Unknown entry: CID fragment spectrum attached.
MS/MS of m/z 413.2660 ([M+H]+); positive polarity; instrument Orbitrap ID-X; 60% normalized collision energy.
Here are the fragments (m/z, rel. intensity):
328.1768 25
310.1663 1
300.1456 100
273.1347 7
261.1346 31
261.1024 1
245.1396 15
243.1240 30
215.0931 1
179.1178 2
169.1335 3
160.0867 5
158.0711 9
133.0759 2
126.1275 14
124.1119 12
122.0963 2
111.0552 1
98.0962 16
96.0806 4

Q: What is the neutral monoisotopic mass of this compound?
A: 412.2587
Q: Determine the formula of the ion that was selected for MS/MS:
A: C22H33N6O2+
Q: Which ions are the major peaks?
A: 328.1768 C17H22N5O2+, 300.1456 C15H18N5O2+, 245.1396 C13H17N4O+, 243.1240 C13H15N4O+, 158.0711 C9H8N3+, 126.1275 C8H16N+, 124.1119 C8H14N+, 98.0962 C6H12N+
Q: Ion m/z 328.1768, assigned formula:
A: C17H22N5O2+
Q: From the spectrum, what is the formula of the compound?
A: C22H32N6O2
Q: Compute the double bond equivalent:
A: 10
Q: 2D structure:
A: Cc1cc(C)c2c(N3CCOCC3)nc(C(=O)NCCCN3CCCCC3)nc2n1
